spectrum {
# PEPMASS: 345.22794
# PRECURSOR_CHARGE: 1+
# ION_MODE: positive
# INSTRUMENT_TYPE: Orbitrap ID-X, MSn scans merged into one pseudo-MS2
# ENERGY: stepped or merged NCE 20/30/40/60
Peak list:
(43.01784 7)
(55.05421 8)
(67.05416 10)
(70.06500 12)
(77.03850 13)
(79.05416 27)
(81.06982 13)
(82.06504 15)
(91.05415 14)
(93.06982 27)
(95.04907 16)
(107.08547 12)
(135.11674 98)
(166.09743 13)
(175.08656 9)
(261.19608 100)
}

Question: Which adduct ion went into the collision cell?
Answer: [M+H]+
Question: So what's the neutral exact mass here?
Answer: 344.2212
Question: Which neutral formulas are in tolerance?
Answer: C16H32ClF3N2 (+0.2 ppm), C19H36OS2 (-0.3 ppm), C19H28N4O2 (-1.6 ppm), C14H28F4N4O (+2.1 ppm), C14H31F3N4S (-4.3 ppm); 13 CHNOPSFCl formulas within 5 ppm
Question: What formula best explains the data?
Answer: C19H28N4O2
Question: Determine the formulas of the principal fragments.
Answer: 261.19608 C16H25N2O+; 166.09743 C8H12N3O+; 135.11674 C10H15+; 95.04907 C6H7O+; 93.06982 C7H9+; 82.06504 C5H8N+; 81.06982 C6H9+; 79.05416 C6H7+
Question: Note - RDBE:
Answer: 8
Question: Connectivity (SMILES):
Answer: C1CCN(CC(=O)NC2C3CC4CC(C3)CC2C4)C1c1noc(C)n1
